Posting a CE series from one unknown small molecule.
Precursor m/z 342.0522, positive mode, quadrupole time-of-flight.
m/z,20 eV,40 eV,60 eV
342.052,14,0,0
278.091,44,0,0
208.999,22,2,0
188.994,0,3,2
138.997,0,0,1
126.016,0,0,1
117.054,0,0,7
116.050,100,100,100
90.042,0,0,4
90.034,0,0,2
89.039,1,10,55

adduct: [M+H]+
formula: C14H10F3N3O2S
smiles: N#Cc1ccc(CS(=O)(=O)Nc2cccc(C(F)(F)F)n2)cc1
